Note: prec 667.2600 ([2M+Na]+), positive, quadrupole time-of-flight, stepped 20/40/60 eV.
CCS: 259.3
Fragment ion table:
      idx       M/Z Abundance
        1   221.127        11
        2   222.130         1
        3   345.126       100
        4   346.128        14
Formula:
C16H22N2O3S
Any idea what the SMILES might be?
CC(O)CN1CCN(C(=O)C2CSc3ccccc3O2)CC1
